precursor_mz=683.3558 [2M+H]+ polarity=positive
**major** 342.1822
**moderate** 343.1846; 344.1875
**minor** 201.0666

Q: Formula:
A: C19H23N3O3
Q: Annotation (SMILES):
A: COc1ccc(-c2n[nH]cc2C(=O)N2CCOC3CCCCC32)cc1
Q: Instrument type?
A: Bruker timsTOF Pro 2
Q: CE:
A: 20 eV
Q: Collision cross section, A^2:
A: 259.0
